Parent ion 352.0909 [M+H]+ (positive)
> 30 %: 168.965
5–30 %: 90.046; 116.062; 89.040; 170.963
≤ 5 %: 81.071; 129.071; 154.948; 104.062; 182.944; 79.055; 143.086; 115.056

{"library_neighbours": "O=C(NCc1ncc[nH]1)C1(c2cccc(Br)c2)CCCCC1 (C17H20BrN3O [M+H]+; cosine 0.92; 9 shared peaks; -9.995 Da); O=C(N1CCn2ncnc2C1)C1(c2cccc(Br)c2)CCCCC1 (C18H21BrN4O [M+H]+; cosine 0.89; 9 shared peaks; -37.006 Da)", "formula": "C17H22BrNO2", "fragments": "168.965 C7H6Br+; 154.948 C6H4Br+; 90.046 C7H6+; 89.040 C7H5+; 81.071 C6H9+", "smiles": "O=C(N1CC(CO)C1)C1(c2cccc(Br)c2)CCCCC1", "instrument": "Bruker timsTOF Pro 2", "collision_energy": "60 eV", "ccs": "250.6"}
